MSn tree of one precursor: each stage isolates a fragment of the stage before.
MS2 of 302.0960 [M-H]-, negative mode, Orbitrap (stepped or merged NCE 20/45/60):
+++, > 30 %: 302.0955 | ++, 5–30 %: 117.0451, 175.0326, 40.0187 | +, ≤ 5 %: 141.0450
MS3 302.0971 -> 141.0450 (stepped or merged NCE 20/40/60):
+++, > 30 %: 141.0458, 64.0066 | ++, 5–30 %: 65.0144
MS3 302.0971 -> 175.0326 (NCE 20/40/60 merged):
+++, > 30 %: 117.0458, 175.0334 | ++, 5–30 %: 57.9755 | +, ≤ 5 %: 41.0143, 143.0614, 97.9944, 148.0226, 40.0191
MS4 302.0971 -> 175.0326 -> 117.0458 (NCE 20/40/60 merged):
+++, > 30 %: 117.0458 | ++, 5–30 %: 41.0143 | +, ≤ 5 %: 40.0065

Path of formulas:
C15H16N3O2S- -(C6H9NO2)-> C9H7N2S- -(C2H2S)-> C7H5N2-
Identify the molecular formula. C15H17N3O2S. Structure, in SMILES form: O=C(NCC1CCCO1)c1csc(Nc2ccccc2)n1.
